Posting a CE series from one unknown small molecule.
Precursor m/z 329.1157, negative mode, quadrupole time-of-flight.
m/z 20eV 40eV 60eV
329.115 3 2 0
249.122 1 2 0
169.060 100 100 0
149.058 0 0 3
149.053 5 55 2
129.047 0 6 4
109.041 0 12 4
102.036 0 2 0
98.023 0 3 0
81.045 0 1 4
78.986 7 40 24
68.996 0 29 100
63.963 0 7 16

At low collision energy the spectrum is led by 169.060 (C5H8F3N2O-); at high energy, 68.996 (CF3-) takes over.
What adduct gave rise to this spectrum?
[M-H]-
Can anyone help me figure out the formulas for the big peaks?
169.060 C5H8F3N2O-, 149.053 C5H7F2N2O-, 78.986 CH3O2S-, 68.996 CF3-, 63.963 O2S-
Neutral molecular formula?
C12H21F3N2O3S
Structure, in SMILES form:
C(F)(F)(F)CNC(=O)CN(C)C1CCCCC1S(C)(=O)=O
What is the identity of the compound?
2-[(2-methanesulfonylcyclohexyl)(methyl)amino]-N-(2,2,2-trifluoroethyl)acetamide
